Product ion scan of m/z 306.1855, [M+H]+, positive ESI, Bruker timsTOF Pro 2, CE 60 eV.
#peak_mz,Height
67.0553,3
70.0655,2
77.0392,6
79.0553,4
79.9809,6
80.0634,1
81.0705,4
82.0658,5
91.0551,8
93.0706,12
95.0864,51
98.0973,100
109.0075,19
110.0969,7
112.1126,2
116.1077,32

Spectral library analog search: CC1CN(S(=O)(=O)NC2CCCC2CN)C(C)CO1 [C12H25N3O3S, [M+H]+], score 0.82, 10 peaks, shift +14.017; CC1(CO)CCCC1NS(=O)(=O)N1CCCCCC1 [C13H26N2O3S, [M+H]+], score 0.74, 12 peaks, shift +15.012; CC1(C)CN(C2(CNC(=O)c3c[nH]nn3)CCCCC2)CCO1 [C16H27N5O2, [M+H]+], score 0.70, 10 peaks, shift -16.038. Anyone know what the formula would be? C13H27N3O3S. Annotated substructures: primary amine; sulfonamide; morpholine. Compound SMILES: CC1CN(S(=O)(=O)NC2CCCCC2CN)CC(C)O1.
